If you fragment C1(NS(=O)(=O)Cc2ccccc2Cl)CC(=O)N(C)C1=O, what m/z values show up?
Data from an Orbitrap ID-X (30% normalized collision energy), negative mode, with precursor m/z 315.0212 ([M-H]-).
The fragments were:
63.962   1000,
203.989   672,
125.016   483,
168.012   288,
120.045   192,
230.004   155,
78.973   113,
315.021   87,
188.978   54,
190.005   21,
204.992   21
